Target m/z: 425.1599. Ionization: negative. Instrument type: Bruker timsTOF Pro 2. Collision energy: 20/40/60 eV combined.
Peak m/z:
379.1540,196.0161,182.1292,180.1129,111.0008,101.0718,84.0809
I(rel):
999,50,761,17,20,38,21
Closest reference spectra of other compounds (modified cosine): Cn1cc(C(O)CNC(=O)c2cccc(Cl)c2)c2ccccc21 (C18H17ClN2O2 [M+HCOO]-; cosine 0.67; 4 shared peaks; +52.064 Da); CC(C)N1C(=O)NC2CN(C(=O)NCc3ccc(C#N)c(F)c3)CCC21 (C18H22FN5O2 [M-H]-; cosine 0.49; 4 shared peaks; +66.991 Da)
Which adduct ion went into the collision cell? [M+HCOO]-
Possible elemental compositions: C18H25ClN4O3 (+0.5 ppm), C17H17FN10 (-1.2 ppm), C17H29ClO7 (+4.0 ppm), C24H28S2 (-4.1 ppm), C15H29ClN4O3S (-8.4 ppm); 97 CHNOPSFCl formulas within 10 ppm
What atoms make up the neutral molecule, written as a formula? C18H25ClN4O3
Peak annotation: 379.1540 C18H24ClN4O3-; 182.1292 C9H16N3O-; 101.0718 C4H9N2O-
Best-matching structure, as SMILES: COc1ccc(Cl)cc1CNC(=O)N1CCC2C(C1)NC(=O)N2C(C)C
